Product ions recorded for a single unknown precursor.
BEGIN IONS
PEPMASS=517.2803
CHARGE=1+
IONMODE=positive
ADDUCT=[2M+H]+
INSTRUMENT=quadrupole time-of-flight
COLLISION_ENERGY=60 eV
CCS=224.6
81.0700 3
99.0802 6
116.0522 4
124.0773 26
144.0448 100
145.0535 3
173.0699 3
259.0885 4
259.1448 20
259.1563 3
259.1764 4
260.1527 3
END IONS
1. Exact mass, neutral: 258.1368
2. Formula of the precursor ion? C30H37N4O4+
3. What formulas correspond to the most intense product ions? 124.0773 C7H10NO+; 116.0522 C8H6N+; 99.0802 C6H11O+
4. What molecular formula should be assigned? C15H18N2O2
5. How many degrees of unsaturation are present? 8
6. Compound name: 1-(indolizine-2-carbonyl)-2,2-dimethylpyrrolidin-3-ol
7. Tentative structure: CC1(C)C(O)CCN1C(=O)c1cc2ccccn2c1
